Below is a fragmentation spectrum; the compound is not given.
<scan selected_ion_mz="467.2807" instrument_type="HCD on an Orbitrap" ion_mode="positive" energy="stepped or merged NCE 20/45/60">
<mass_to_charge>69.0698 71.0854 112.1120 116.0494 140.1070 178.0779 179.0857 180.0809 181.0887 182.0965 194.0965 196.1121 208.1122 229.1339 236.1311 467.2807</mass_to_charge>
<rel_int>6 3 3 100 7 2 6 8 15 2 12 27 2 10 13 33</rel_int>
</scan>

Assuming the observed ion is [M+H]+, M is 467.2807 - 1.0073 = 466.2734 Da.
Within 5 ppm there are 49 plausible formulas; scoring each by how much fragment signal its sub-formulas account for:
C30H34N4O +0.3 ppm, 100%
C20H32F2N10O +1.2 ppm, 100%
C27H35FN4O2 -2.1 ppm, 100%
Coverage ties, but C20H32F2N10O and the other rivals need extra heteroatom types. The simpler C30H34N4O is right (+0.3 ppm; RDBE 16).
Working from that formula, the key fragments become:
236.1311 C16H16N2+, loss of C14H19N2O
196.1121 C14H14N+, loss of C16H21N3O
194.0965 C14H12N+, loss of C16H23N3O
181.0887 C13H11N+, loss of C17H24N3O
116.0494 C8H6N+, loss of C22H29N3O
Product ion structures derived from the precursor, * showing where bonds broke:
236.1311 *N1CCN(c2ccccc2-c2ccccc2)CC1
116.0494 *Cc1ccc(C#N)cc1
These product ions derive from N#Cc1ccc(CNC(=O)CCCCCN2CCN(c3ccccc3-c3ccccc3)CC2)cc1, molecular formula C30H34N4O.
Identify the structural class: Piperazines
